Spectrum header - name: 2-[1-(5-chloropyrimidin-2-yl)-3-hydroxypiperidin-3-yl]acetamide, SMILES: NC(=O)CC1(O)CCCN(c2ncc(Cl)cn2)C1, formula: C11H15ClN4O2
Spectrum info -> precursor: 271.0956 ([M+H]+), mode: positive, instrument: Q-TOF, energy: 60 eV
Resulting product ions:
>30%:
77.0396, 112.9911, 115.0066, 130.0174, 142.0174, 180.0331, 192.0330, 208.0644
5-30%:
79.0551, 80.0500, 85.9802, 94.0658, 103.0067, 107.0482, 140.0019, 152.0145, 154.0172, 166.0176, 168.0329, 206.0487
